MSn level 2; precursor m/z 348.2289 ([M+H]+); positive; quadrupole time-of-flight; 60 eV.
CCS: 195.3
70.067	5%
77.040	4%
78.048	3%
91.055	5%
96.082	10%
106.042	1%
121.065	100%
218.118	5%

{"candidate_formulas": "C19H29N3O3 (+2.1 ppm), C17H34NO4P (-2.7 ppm), C9H27F2N9O3 (+3.3 ppm), C14H27F2N7O (-8.3 ppm); 20 CHNOPSFCl formulas within 10 ppm", "formula": "C19H29N3O3", "fragments": "121.065 C8H9O+, 96.082 C6H10N+, 91.055 C7H7+", "groups": "amide; methoxy; tertiary amine; benzene ring; piperidine", "smiles": "COc1ccc(CC(=O)NC2CCN(CC(=O)NC(C)C)CC2)cc1"}
